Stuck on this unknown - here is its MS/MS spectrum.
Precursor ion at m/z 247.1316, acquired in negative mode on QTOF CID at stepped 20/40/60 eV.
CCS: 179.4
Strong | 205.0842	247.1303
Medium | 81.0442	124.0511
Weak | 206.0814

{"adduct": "[M-H]-", "neutral_losses": "C3H6 (propene) to 205.0842", "formula": "C11H16N6O", "smiles": "c1nnc(CNC(=O)c2cc(C)n[nH]2)n1C(C)C"}
